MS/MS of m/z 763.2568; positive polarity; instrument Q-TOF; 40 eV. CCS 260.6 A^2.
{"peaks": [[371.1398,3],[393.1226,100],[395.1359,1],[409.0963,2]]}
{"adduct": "[2M+Na]+", "formula": "C20H19FN2O4", "fragments": "393.1226 C20H19FN2NaO4+"}
